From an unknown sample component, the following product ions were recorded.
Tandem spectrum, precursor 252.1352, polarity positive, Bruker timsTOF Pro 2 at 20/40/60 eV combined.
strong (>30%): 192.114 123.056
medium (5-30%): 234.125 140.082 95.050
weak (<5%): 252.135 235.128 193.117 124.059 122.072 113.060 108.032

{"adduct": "[M+H]+", "formula": "C12H17N3O3", "smiles": "C(C)c1cc(C(=O)NC2(CC(=O)O)CCC2)n[nH]1"}
